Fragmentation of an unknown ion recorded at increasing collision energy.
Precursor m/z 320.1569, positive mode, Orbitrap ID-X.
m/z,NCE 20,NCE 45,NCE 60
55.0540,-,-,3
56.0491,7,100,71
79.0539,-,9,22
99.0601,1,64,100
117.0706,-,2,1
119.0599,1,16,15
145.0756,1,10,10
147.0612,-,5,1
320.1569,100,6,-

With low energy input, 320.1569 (C17H20F2N3O+) is the prominent product ion; with high energy input, 99.0601 (C6H8F+) is.
{"adduct": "[M+H]+", "fragments": "145.0756 C9H9N2+; 119.0599 C7H7N2+; 99.0601 C6H8F+; 79.0539 C6H7+; 56.0491 C3H6N+", "formula": "C17H19F2N3O", "smiles": "c12ccccc1n(C1CN(C(=O)C3CCC(F)(F)CC3)C1)cn2"}
